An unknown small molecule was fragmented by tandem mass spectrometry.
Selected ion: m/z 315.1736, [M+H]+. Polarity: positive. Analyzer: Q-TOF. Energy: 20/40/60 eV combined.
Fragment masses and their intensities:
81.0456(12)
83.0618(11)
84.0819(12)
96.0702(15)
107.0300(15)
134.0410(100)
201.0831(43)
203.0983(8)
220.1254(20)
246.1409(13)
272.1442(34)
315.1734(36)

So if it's [M+H]+, the molecule itself is 315.1736 - 1.0073 = 314.1663 Da.
At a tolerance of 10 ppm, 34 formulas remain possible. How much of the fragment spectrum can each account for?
C15H26N2O3S -0.3 ppm, 46%
C13H20F2N6O -1.1 ppm, 69%
C16H19FN6 +2.5 ppm, 87%
C8H23FN8O2S +4.6 ppm, 39%
C13H23FN6S -8.2 ppm, 52%
On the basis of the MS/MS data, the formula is C16H19FN6 (+2.5 ppm; 10 rings and double bonds).
So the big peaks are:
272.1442 C15H17FN4+, loss of CH3N2
246.1409 C14H17FN3+, loss of C2H3N3
220.1254 C12H15FN3+, loss of C4H5N3
201.0831 C12H10FN2+, loss of C4H10N4
134.0410 C8H5FN+, loss of C8H15N5
107.0300 C7H4F+, loss of C9H16N6
81.0456 C4H5N2+, loss of C12H15FN4
Interpreted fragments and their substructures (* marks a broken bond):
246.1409 *C1CN(Cc2ccc(C#N)cc2F)CC1N(C)C
220.1254 *C(CN(*)Cc1ccc(C#N)cc1F)N(C)C
201.0831 *C1CN(Cc2ccc(C#N)cc2F)CC1*
134.0410 *Cc1ccc(C#N)cc1F
Annotation: n1(C2CN(Cc3ccc(C#N)cc3F)CC2N(C)C)ccnn1, C16H19FN6
